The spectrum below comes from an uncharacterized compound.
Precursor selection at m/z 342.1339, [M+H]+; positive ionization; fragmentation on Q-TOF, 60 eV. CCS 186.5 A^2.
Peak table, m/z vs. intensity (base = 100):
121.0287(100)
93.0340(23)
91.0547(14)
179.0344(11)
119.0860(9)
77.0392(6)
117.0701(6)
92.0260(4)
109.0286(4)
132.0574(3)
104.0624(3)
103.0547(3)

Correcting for [M+H]+, the parent compound comes out at 342.1339 - 1.0073 = 341.1266 Da.
The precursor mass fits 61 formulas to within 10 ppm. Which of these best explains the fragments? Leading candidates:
C19H19NO5 +0.9 ppm, 100%
C12H19N7O3S -1.1 ppm, 100%
C16H20FNO6 -2.5 ppm, 100%
C14H20ClN5O3 +3.4 ppm, 100%
C13H20N5O4P +3.9 ppm, 100%
Candidate C19H19NO5 preferred (+0.9 ppm, RDBE 11); candidates such as C12H19N7O3S achieve the same coverage only with more heteroatom kinds.
Subformula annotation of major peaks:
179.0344 C9H7O4+, loss of C10H13NO
132.0574 C9H8O+, loss of C10H12NO4
121.0287 C7H5O2+, loss of C12H15NO3
119.0860 C9H11+, loss of C10H9NO5
117.0701 C9H9+, loss of C10H11NO5
93.0340 C6H5O+, loss of C13H15NO4
92.0260 C6H4O+, loss of C13H16NO4
91.0547 C7H7+, loss of C12H13NO5; benzyl/tropylium
77.0392 C6H5+, loss of C13H15NO5; phenyl
Portions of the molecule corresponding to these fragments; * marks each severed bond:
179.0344 *C(=O)c1ccc(OCC(=O)O)cc1
132.0574 *c1cccc2c1CC(*)CO2
121.0287 *Oc1ccc(C(*)=O)cc1
93.0340 *Oc1ccc(*)cc1
The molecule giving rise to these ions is Cc1cccc2c1CC(NC(=O)c1ccc(OCC(=O)O)cc1)CO2 (C19H19NO5).
